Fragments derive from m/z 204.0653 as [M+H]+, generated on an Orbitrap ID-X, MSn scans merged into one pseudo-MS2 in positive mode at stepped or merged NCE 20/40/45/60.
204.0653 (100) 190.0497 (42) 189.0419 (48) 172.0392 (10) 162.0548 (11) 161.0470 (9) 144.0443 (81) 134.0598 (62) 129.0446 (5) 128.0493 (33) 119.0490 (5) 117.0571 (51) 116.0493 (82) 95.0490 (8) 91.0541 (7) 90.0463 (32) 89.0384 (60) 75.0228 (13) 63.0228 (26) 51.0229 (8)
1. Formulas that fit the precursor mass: C9H11F2NS (0.0 ppm), C11H9NO3 (-1.1 ppm), C6H10ClN5O (+3.1 ppm), C5H10N5O2P (+4.0 ppm)
2. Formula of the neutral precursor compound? C11H9NO3
3. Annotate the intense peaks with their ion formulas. 144.0443 C9H6NO+; 117.0571 C8H7N+; 116.0493 C8H6N+
4. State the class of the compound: Organoheterocyclic compounds > Quinolines and derivatives
5. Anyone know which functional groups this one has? carboxylic acid, methoxy, benzene ring, pyridine
6. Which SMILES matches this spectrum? c1ccc2c(C(=O)O)cc(OC)nc2c1
7. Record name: 2-methoxyquinoline-4-carboxylic acid
